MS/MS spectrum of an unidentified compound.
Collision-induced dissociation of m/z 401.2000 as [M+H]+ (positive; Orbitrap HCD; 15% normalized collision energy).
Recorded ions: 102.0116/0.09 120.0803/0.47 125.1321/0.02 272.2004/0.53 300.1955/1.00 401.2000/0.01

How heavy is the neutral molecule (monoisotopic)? 400.1933. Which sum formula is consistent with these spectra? C21H28N4O2S. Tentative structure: C(=O)(NC(Cc1ccccc1)C(=O)Nc1nncs1)C1CCC(C(C)C)CC1.
